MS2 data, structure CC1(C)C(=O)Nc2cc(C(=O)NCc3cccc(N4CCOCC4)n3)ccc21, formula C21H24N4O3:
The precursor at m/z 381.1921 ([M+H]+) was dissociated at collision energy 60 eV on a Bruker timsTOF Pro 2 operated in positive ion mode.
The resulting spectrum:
>30%: [117.058 [C8H7N+], 132.081 [C9H10N+], 145.053, 160.076 [C10H10NO+], 188.072 [C11H10NO2+]]
5-30%: [105.070, 131.073 [C9H9N+], 173.048]
<5%: [106.065 [C7H8N+], 115.055 [C9H7+], 120.070 [C7H8N2+], 130.066 [C9H8N+], 133.079, 177.103 [C10H13N2O+]]
CCS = 200.2
